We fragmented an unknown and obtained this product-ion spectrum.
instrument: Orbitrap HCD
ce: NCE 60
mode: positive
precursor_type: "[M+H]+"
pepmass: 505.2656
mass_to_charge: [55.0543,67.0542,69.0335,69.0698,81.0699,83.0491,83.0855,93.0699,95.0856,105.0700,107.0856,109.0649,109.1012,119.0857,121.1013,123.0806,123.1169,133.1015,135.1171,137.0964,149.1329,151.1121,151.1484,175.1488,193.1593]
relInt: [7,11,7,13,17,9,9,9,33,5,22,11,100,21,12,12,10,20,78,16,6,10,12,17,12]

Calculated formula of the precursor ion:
C24H41O11+
Which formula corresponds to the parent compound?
C24H40O11
Any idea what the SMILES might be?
CC1=CC(=O)CC(C)(C)C1CCC(C)OC1OC(COC2OCC(O)C(O)C2O)C(O)C(O)C1O
Literature-reported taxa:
Salacia chinensis
